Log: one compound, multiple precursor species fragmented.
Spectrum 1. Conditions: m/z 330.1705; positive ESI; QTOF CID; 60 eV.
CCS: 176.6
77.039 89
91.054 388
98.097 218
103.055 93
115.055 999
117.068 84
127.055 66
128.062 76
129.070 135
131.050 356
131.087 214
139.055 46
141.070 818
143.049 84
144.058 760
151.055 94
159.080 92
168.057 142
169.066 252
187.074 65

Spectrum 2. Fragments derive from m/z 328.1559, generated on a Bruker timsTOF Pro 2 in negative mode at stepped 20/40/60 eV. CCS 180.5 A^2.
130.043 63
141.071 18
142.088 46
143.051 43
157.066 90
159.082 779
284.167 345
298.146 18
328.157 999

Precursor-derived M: 329.1632 from 330.1705 as [M+H]+, 329.1632 from 328.1559 as [M-H]-.
{"formula": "C19H23NO4", "fragments": "from the [M-H]- precursor, 284.167 C18H22NO2-, 159.082 C11H11O-, 157.066 C11H9O-, 142.088 C7H12NO2-, 130.043 C9H6O-", "smiles": "CC1CN(C(=O)C2CC23CCOc2ccccc23)CC1(C)C(=O)O"}
